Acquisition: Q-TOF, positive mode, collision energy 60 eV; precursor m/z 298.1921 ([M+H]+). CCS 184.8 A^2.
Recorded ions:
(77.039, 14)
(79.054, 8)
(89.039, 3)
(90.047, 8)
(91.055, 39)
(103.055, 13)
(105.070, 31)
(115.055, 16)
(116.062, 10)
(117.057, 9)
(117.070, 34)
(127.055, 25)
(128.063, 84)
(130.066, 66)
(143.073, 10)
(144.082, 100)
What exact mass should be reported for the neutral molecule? 297.1841. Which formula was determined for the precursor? C18H24N3O+. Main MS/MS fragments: 144.082 C10H10N+; 130.066 C9H8N+; 91.055 C7H7+. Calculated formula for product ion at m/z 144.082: C10H10N+. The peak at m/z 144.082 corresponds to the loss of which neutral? C8H14N2O. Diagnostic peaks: 91.055 = benzyl/tropylium; 77.039 = phenyl. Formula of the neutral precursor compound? C18H23N3O. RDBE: 9. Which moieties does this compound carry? amide, benzene ring, imidazole. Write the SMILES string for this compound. CC(C)CN(C(=O)c1ccc(Cn2ccnc2)cc1)C1CC1.
